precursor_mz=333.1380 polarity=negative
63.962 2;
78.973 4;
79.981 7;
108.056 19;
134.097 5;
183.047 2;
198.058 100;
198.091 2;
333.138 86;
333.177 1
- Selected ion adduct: [M-H]-
- Give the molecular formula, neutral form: C16H22N4O2S
- What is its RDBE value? 8
- Top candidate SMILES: Cc1ccc(NCCNS(=O)(=O)c2cc(C)c(C)cc2C)nn1
- MS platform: Orbitrap ID-X
- Which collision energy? merged NCE 20/45/60
